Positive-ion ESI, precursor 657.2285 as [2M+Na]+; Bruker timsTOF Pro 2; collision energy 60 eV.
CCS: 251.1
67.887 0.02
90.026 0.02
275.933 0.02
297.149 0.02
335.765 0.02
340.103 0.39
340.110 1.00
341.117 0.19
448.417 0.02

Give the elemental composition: C16H19N3O2S
Q: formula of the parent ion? C32H38N6NaO4S2+
2D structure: COc1ccc(C(=O)N2CCCCC2c2nc(C)cs2)cn1
Structure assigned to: 2-methoxy-5-[2-(4-methyl-1,3-thiazol-2-yl)piperidine-1-carbonyl]pyridine
